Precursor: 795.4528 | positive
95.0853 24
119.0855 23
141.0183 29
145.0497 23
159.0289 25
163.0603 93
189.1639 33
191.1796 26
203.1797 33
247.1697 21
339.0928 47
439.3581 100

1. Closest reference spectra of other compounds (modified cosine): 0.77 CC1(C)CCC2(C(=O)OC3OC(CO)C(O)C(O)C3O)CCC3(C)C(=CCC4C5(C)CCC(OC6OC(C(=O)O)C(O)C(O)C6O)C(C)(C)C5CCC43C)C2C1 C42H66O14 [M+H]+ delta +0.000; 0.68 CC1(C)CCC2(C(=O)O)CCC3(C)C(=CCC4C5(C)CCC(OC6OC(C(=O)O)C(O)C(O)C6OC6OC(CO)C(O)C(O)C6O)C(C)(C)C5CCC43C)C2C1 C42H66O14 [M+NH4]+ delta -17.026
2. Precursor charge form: [M+H]+
3. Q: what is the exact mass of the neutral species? 794.4453
4. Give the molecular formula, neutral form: C42H66O14
5. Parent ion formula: C42H67O14+
6. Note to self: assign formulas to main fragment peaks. 439.3581 C30H47O2+; 339.0928 C12H19O11+; 163.0603 C6H11O5+
7. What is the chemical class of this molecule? Lipids and lipid-like molecules > Prenol lipids > Terpene glycosides
8. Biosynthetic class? Terpenoids; Triterpenoids
9. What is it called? Calenduloside G
10. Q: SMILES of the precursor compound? CC1(C)CCC2(C(=O)O)CCC3(C)C(=CCC4C5(C)CCC(OC6OC(C(=O)O)C(O)C(OC7OC(CO)C(O)C(O)C7O)C6O)C(C)(C)C5CCC43C)C2C1
11. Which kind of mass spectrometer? Orbitrap ID-X, MSn scans merged into one pseudo-MS2
12. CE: stepped or merged NCE 15/20/40/60
